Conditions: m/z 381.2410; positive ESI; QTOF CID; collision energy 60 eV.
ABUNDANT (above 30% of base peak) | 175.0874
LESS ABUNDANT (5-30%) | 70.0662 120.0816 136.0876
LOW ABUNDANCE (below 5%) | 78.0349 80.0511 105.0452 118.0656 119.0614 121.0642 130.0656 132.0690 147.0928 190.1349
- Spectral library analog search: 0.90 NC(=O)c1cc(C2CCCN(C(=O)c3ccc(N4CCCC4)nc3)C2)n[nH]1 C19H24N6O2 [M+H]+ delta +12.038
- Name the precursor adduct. [M+H]+
- Assigned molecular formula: C21H28N6O
- Fragmentation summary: 175.0874 C10H11N2O+, 136.0876 C7H10N3+, 70.0662 C4H8N+
- SMILES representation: CCc1cc(N2CCC(NC(=O)c3ccc(N4CCCC4)nc3)CC2)ncn1
